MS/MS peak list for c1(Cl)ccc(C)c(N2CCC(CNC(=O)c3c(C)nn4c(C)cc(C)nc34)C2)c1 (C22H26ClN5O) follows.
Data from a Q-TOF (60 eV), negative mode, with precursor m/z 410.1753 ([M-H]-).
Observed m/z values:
130.0641	7	C9H8N-
133.0766	5
145.0661	5
159.0820	9
159.0957	5
160.0870	100	C9H10N3-
CCS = 204.1
